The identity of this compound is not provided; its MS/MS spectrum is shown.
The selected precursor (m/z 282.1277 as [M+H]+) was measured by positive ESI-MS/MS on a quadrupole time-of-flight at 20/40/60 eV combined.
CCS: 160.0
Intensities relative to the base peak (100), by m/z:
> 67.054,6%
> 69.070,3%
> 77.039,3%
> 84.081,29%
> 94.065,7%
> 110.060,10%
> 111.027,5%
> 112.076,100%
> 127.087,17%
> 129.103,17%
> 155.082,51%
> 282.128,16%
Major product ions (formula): 155.082 C7H11N2O2+; 129.103 C6H13N2O+; 127.087 C6H11N2O+; 112.076 C6H10NO+; 110.060 C6H8NO+; 94.065 C6H8N+; 84.081 C5H10N+; 67.054 C5H7+. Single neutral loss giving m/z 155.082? C6H9NS. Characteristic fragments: 84.081 = tetrahydropyridinium (piperidine type). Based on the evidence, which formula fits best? C13H19N3O2S. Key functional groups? amide, urea, piperidine, thiophene. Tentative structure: NC(=O)C1CCN(C(=O)NCCc2ccsc2)CC1.
